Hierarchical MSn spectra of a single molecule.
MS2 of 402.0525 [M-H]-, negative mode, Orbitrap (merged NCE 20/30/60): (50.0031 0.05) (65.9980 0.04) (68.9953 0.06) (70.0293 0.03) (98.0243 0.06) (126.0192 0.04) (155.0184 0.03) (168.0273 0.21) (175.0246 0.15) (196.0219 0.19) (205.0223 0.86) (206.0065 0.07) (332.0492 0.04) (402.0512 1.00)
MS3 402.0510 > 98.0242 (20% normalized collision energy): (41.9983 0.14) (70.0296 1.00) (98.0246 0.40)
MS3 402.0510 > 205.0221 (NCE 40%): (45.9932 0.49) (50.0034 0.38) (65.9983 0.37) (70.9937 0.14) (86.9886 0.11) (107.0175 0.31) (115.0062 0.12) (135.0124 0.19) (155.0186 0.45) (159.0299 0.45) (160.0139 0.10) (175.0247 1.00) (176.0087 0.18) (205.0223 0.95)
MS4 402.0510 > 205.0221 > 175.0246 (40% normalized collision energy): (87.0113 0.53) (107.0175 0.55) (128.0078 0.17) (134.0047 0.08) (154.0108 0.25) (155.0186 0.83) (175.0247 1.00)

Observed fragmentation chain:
C13H10F6N3O5- -(C9H6F6N2O3)-> C4H4NO2-
FORMULA: C13H11F6N3O5
SMILES: CC(O)(CNC(=O)C(F)(F)F)C(=O)Nc1ccc([N+](=O)[O-])c(C(F)(F)F)c1
NAME: Topilutamide
